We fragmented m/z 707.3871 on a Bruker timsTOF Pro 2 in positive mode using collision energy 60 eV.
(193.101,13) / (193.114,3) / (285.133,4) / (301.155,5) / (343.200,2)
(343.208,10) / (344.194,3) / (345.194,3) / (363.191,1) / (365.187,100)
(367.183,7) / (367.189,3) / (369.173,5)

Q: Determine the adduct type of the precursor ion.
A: [2M+Na]+
Q: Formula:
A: C17H30N2O3S
Q: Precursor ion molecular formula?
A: C34H60N4NaO6S2+
Q: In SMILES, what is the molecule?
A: CC(C)NS(=O)(=O)C1CCN(C(=O)C2CC2C2CCCCC2)C1
